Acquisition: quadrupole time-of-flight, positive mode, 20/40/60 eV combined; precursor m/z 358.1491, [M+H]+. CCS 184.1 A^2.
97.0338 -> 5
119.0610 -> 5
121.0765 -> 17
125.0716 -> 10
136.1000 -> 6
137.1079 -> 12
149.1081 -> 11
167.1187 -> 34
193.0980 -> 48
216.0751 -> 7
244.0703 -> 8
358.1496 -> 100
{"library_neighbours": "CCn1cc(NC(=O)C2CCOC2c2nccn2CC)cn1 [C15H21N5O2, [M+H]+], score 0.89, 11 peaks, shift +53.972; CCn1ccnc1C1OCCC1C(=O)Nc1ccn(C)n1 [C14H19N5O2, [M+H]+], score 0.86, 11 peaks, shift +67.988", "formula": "C15H18F3N5O2", "fragments": "244.0703 C10H9F3N3O+; 216.0751 C9H9F3N3+; 193.0980 C10H13N2O2+; 137.1079 C8H13N2+; 121.0765 C7H9N2+", "smiles": "CCn1ccnc1C1OCCC1C(=O)Nc1cnn(CC(F)(F)F)c1"}
